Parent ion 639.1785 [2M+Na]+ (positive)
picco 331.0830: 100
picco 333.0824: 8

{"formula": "C13H16N4O3S", "instrument": "Bruker timsTOF Pro 2", "collision_energy": "20 eV", "ccs": "230.4"}
